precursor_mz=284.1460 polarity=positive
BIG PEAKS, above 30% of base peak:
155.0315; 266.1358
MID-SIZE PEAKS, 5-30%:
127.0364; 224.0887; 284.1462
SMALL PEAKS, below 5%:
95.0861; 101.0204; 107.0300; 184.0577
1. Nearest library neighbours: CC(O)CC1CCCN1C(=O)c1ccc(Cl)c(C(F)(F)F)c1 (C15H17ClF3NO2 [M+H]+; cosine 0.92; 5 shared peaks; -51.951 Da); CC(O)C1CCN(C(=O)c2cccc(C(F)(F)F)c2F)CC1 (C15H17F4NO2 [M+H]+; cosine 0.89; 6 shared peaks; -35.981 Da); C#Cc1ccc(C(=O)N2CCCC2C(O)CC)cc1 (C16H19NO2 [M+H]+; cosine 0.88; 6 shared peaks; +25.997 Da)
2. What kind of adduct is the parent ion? [M+H]+
3. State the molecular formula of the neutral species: C15H19F2NO2
4. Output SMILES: Cc1cc(F)c(C(=O)N2CCCC2CC(C)O)cc1F
5. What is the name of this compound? 1-[1-(2,5-difluoro-4-methylbenzoyl)pyrrolidin-2-yl]propan-2-ol
6. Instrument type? Bruker timsTOF Pro 2
7. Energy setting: stepped 20/40/60 eV
8. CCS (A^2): 161.3
